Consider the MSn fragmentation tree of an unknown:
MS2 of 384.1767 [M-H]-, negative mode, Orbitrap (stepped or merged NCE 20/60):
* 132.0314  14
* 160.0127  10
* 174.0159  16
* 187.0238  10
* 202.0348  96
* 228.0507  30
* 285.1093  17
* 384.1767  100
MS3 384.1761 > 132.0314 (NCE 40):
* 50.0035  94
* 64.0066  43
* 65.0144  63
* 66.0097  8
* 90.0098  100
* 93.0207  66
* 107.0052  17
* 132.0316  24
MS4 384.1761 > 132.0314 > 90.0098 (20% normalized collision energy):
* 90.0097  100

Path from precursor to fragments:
C16H21F3N7O- -(C11H19F3N2O)-> C5H2N5- -(CH2N2)-> C4N3-
Composition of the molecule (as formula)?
C16H22F3N7O
Structure, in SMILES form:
CCCNC(=O)CN1CCC(Nc2cc(C(F)(F)F)nc3ncnn23)CC1
